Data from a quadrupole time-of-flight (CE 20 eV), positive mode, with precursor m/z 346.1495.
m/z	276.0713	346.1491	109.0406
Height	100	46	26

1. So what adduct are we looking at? [M+H]+
2. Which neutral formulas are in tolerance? C14H18F3N5O2 (+2.8 ppm), C14H26F3NOS2 (+4.2 ppm), C9H25ClN7O3P (-6.6 ppm), C13H24N5O2PS (+9.8 ppm); 57 CHNOPSFCl formulas within 10 ppm
3. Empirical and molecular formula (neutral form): C14H18F3N5O2
4. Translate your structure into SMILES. CCC(CC)n1ncc(C(=O)NCc2noc(C(F)(F)F)n2)c1C
